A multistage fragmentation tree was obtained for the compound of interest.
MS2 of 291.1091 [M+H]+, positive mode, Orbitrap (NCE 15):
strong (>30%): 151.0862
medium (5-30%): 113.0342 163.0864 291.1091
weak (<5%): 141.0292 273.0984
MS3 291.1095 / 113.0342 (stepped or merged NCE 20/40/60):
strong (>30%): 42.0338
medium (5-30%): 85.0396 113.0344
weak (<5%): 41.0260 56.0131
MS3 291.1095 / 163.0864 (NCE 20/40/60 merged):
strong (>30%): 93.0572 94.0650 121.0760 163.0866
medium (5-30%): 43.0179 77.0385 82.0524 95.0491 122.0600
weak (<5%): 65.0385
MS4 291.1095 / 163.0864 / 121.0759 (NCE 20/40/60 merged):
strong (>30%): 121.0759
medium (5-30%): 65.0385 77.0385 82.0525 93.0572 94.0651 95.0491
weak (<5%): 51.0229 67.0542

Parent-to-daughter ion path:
C13H15N4O4+, minus C9H10N2O2 gives C4H5N2O2+
C13H15N4O4+, minus C4H4N2O3 gives C9H11N2O+, minus C2H2O gives C7H9N2+
Formula	C13H14N4O4
Smiles	CC(=O)Nc1ccc(NC(=O)CN2CC(=O)NC2=O)cc1
